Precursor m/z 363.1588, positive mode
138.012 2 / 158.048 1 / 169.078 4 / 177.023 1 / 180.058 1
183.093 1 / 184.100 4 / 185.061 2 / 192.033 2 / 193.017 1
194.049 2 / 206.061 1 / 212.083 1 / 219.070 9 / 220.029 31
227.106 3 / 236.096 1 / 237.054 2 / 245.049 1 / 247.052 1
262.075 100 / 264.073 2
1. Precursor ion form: [M+H]+
2. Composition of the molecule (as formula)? C18H23ClN4O2
3. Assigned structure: CC(C)c1c(NC(=O)NC2(C)CCOC2)cnn1-c1ccccc1Cl
4. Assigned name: 3-[1-(2-chlorophenyl)-5-(propan-2-yl)-1H-pyrazol-4-yl]-1-(3-methyloxolan-3-yl)urea
5. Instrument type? Bruker timsTOF Pro 2
6. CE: 40 eV
7. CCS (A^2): 184.2
